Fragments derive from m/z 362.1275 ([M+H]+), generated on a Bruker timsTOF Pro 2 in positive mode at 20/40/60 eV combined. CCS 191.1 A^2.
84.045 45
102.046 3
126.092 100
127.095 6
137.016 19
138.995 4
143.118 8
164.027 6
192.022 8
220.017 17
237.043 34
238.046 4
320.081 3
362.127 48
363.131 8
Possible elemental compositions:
C14H13F2N9O (-2.5 ppm), C18H20ClN3O3 (+2.5 ppm), C12H21ClN7O2P (+5.4 ppm), C23H20ClNO (-8.6 ppm); 91 CHNOPSFCl formulas within 10 ppm
Composition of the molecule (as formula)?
C18H20ClN3O3
Major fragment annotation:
237.043 C11H10ClN2O2+, 220.017 C11H7ClNO2+, 143.118 C7H15N2O+, 126.092 C7H12NO+, 84.045 C4H6NO+
Can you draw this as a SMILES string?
CC(C)N1CC(NC(=O)Cc2coc(-c3ccc(Cl)cc3)n2)CC1=O
